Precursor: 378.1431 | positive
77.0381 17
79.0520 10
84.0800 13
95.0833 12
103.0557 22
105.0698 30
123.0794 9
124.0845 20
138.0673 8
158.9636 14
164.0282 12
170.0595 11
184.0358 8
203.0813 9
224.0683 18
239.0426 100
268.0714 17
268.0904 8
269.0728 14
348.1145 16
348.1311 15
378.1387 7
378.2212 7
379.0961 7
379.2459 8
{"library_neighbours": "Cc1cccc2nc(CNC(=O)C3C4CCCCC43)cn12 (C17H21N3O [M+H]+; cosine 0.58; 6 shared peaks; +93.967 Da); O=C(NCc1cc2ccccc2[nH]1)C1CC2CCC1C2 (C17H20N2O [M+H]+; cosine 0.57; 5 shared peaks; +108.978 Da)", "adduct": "[M+H-NH3]+", "formula": "C19H21F3N4O2", "diagnostic_ions": "77.0381 = phenyl", "smiles": "FC(F)(F)c1cc(C(=O)NC2CC(N)C23CCOCC3)nn1-c1ccccc1", "instrument": "Bruker timsTOF Pro 2", "collision_energy": "stepped 20/40/60 eV", "ccs": "191.7"}
